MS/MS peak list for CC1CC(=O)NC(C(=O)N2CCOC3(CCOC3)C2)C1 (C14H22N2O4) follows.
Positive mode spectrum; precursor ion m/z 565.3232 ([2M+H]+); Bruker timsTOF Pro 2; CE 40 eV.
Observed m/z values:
83.050:6 112.076:9 144.103:8 283.166:100
CCS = 231.3
